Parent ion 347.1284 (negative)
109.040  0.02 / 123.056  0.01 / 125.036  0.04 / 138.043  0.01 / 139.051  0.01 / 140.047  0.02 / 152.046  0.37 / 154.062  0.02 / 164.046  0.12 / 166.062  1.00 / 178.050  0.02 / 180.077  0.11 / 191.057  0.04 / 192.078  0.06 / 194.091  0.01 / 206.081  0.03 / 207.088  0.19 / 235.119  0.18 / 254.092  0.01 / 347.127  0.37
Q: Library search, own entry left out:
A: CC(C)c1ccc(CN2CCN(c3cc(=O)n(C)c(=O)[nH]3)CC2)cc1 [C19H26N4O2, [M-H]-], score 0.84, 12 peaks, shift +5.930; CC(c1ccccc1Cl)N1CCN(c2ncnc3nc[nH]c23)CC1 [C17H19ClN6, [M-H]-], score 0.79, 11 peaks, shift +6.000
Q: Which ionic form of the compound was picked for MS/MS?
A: [M-H]-
Q: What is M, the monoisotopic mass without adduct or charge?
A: 348.1353
Q: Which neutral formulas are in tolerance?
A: C17H21ClN4O2 (+1.1 ppm), C15H22F6S (+3.0 ppm), C16H22F2O6 (-8.0 ppm), C16H26FO3PS (+9.3 ppm), C9H22F2N6O4S (-9.9 ppm); 81 CHNOPSFCl formulas within 10 ppm
Q: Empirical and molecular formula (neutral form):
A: C17H21ClN4O2
Q: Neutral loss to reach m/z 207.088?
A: C8H9Cl
Q: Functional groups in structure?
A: tertiary amine, benzene ring, piperazine, pyrimidine, aryl chloride
Q: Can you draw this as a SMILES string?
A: CC(c1ccccc1Cl)N1CCN(c2cc(=O)n(C)c(=O)[nH]2)CC1
Q: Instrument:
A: Bruker timsTOF Pro 2
Q: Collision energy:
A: 40 eV
Q: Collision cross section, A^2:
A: 203.6
